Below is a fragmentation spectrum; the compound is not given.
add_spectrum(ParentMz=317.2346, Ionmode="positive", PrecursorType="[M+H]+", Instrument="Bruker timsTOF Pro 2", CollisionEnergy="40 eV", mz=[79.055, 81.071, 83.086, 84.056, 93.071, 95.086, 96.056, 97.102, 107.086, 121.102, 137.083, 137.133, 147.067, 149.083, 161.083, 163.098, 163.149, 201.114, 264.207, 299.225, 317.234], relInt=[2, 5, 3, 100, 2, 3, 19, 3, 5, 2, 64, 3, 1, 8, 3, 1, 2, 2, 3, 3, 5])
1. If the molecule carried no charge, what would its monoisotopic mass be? 316.2263
2. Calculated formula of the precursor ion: C18H29N4O+
3. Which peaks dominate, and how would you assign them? 149.083 C7H9N4+, 137.083 C6H9N4+, 107.086 C8H11+, 97.102 C7H13+, 96.056 C4H6N3+, 95.086 C7H11+, 84.056 C3H6N3+, 81.071 C6H9+
4. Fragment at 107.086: C8H11+
5. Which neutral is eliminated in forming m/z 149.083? C11H20O
6. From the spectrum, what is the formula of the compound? C18H28N4O
7. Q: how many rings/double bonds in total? 7
8. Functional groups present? amide; nitrile; pyrazole
9. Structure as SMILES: CC(C)(C)C1CCC(CC(=O)Nc2ccn(CCC#N)n2)CC1
10. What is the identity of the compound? 2-(4-tert-butylcyclohexyl)-N-[1-(2-cyanoethyl)-1H-pyrazol-3-yl]acetamide
